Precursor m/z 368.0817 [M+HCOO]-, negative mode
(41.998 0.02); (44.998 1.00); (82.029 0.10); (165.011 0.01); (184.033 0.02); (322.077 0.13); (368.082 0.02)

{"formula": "C15H15ClFN3O2", "neutral_losses": "CH2O2 (formic acid from the adduct) to 322.077", "rdbe": "9", "groups": "urea; benzene ring; aryl fluoride; aryl chloride", "smiles": "Cc1cc(CNC(=O)NC2CC2c2ccc(Cl)c(F)c2)no1", "instrument": "Orbitrap ID-X", "collision_energy": "NCE 15"}
